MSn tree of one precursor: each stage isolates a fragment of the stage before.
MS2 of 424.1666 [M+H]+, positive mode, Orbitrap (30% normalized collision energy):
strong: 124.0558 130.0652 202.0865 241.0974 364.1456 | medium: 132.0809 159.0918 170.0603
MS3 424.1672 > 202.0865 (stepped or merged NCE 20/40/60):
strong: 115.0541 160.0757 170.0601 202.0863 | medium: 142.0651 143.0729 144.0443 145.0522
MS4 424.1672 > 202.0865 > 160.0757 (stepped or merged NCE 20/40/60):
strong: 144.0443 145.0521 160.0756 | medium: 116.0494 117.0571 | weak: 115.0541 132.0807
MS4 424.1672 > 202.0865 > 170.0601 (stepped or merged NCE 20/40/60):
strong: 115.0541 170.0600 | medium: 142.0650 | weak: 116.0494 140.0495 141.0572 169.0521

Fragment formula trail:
C23H23FN3O4+ -(C11H11FN2O2)-> C12H12NO2+ -(C2H2O)-> C10H10NO+
C23H23FN3O4+ -(C11H11FN2O2)-> C12H12NO2+ -(CH4O)-> C11H8NO+
Question: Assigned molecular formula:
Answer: C23H22FN3O4
Question: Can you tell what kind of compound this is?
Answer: Hybrid peptides
Question: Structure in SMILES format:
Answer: COC(=O)C(Cc1c[nH]c2ccccc12)NC(=O)C1CC(=O)N(c2ccccc2F)C1
Question: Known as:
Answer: EiM08-09419
